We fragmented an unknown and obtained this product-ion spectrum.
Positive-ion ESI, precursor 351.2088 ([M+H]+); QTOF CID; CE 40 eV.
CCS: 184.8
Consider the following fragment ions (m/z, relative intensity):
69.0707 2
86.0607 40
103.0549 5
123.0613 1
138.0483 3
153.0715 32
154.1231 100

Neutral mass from [M+H]+: 351.2088 - 1.0073 = 350.2015 Da.
My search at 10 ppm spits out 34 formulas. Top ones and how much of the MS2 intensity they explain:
C19H27FN2O3 +2.7 ppm, 100%
C17H24F2N6 -4.4 ppm, 100%
C12H24F2N8O2 +7.1 ppm, 100%
C14H25F3N6O -7.6 ppm, 100%
While C19H27FN2O3 and C17H24F2N6 explain an equal share of the peaks, the assignment goes to C19H27FN2O3 (+2.7 ppm, RDBE 7).
Peak-by-peak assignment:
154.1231 C9H16NO+, loss of C10H12FNO2
153.0715 C9H10FO+, loss of C10H18N2O2
138.0483 C8H7FO+, loss of C11H21N2O2
86.0607 C4H8NO+, loss of C15H20FNO2
Structural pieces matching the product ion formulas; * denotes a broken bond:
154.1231 *C1COCCN1CC1CCC1
153.0715 *C(C)c1c(F)cccc1OC
86.0607 *C1COCCN1*
It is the C19H27FN2O3 compound drawn as COc1cccc(F)c1C(C)NC(=O)C1COCCN1CC1CCC1.
